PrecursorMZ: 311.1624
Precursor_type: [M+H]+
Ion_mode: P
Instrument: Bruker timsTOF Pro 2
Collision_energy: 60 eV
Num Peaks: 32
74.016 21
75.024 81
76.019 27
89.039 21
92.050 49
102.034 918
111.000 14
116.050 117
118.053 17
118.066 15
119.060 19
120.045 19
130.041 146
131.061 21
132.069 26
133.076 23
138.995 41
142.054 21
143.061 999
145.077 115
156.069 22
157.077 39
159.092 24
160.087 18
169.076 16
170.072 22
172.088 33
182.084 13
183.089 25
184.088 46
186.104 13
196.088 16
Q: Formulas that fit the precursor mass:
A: C16H18N6O (+2.9 ppm), C14H28FO2PS (+6.3 ppm), C11H18F4N6 (+7.1 ppm); 32 CHNOPSFCl formulas within 10 ppm
Q: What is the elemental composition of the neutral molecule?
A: C16H18N6O
Q: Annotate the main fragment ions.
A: 145.077 C9H9N2+; 143.061 C9H7N2+; 130.041 C7H4N3+
Q: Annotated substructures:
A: alcohol; benzene ring; pyrrolidine
Q: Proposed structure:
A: Cc1nc2ccccc2nc1N1CCC(O)(Cn2ccnn2)C1
